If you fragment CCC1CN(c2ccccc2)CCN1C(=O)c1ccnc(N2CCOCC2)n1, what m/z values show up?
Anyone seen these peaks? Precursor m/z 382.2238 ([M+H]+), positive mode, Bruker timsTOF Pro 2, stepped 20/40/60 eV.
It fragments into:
strong (>30%): 164.0826 [C8H10N3O+] 235.1199 [C11H15N4O2+] 382.2255 [C21H28N5O2+]
medium (5-30%): 93.0456 120.0566 [C6H6N3+] 191.0939 [C9H11N4O+] 263.1514 [C13H19N4O2+] 311.1516 [C17H19N4O2+] 364.2147 [C21H26N5O+]
weak (<5%): 106.0661 [C7H8N+] 120.0817 [C8H10N+] 147.0677 [C7H7N4+] 289.1671 [C15H21N4O2+] 339.1827 [C19H23N4O2+]
Collision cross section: 196.6
